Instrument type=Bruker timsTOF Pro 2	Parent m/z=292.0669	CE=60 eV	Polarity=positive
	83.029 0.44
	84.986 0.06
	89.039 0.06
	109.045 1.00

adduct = [M+H]+
formula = C12H10FN5OS
fragments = 109.045 C7H6F+, 89.039 C7H5+
groups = thioether; benzene ring; aryl fluoride
smiles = Cc1nn2c(SCc3cccc(F)c3)nnc2nc1O
